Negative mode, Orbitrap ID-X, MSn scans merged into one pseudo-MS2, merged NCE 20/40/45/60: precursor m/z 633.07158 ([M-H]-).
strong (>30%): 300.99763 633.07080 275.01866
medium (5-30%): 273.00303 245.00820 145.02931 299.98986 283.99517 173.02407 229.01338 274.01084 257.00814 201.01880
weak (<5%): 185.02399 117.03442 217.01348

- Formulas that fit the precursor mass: C30H21Cl2F5N4S (+0.7 ppm), C15H25ClF6N4O12S (+1.0 ppm), C21H20ClF4N10O3PS (-2.2 ppm), C27H22O18 (-2.8 ppm), C33H19F5N2O2S2 (-3.1 ppm); 653 CHNOPSFCl formulas within 5 ppm
- State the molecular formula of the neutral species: C27H22O18
- Which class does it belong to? Tannins / Hydrolyzable tannins
- Biosynthetic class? Shikimates and Phenylpropanoids / Phenolic acids (C6-C1) / Gallotannins
- Proposed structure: O=C(OC1OC2COC(=O)c3cc(O)c(O)c(O)c3-c3c(cc(O)c(O)c3O)C(=O)OC(C2O)C1O)c1cc(O)c(O)c(O)c1
- Compound: Corilagin
- Known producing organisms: Geranium thunbergii, Punica granatum, among others
